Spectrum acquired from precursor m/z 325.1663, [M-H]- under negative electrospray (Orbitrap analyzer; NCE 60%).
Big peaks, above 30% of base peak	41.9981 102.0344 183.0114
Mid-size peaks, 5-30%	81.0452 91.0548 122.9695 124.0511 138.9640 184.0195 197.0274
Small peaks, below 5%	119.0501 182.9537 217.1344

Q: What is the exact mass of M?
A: 326.1743
Q: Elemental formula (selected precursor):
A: C18H21N4O2-
Q: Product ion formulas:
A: 102.0344 C7H4N-; 91.0548 C7H7-; 41.9981 CNO-
Q: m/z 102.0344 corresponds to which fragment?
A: C7H4N-
Q: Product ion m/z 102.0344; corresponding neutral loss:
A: C11H17N3O2
Q: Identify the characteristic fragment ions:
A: 41.9981 = cyanate
Q: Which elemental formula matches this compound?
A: C18H22N4O2
Q: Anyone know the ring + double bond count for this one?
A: 10
Q: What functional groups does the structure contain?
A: amide; benzene ring; piperidine; pyrazole
Q: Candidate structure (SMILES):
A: Cc1cc(C(=O)N2CCC(NC(=O)c3ccccc3C)CC2)n[nH]1
